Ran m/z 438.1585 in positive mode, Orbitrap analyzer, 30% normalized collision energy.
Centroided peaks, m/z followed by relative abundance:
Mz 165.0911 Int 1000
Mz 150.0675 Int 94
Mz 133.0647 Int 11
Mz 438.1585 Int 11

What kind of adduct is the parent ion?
[M+H]+
MONOISOTOPIC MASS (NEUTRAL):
437.1499
Molecular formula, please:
C22H20FN5O4
Connectivity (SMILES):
COc1ccc(CCNc2ncc3c(=O)n(-c4cccc(F)c4)c(=O)[nH]c3n2)cc1OC
